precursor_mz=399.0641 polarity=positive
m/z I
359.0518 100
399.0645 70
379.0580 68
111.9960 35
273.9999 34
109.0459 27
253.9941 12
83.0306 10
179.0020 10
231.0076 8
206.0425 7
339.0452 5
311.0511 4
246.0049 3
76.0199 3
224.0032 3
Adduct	[M+H]+
Candidate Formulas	C17H11ClF4N4O (+2.7 ppm), C28H8F2O (+6.3 ppm), C13H16F2N2O8S (-6.8 ppm); 246 CHNOPSFCl formulas within 10 ppm
Formula	C17H11ClF4N4O
Precursor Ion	C17H12ClF4N4O+
Smiles	Cc1cc(F)cc(NC(=O)c2cnn(-c3ncccc3Cl)c2C(F)(F)F)c1
Instrument	Bruker timsTOF Pro 2
Collision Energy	20/40/60 eV combined
Ccs	185.2
